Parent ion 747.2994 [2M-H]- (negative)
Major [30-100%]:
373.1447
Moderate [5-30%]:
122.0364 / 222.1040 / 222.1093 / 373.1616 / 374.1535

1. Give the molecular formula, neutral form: C22H19FN4O
2. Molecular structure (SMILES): Cc1nn(C)c2nc(-c3ccccc3)cc(C(=O)NCc3ccc(F)cc3)c12
3. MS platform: Bruker timsTOF Pro 2
4. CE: 20/40/60 eV combined
5. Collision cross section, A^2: 262.0
